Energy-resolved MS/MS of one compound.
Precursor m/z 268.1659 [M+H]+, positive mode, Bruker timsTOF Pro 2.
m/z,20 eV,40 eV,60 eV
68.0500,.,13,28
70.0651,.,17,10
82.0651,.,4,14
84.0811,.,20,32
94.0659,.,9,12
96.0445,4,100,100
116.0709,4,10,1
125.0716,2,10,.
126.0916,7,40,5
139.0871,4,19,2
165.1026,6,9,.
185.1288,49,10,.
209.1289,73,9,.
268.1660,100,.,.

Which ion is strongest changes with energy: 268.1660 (C13H22N3O3+) at the low end, 96.0445 (C5H6NO+) at the high end.
Fragments: 209.1289 C11H17N2O2+, 185.1288 C9H17N2O2+, 139.0871 C7H11N2O+, 126.0916 C7H12NO+, 96.0445 C5H6NO+, 94.0659 C6H8N+, 84.0811 C5H10N+, 82.0651 C5H8N+
Formula: C13H21N3O3
Smiles: N1(Cc2cc(C)no2)CCCOC(CNC(C)=O)C1
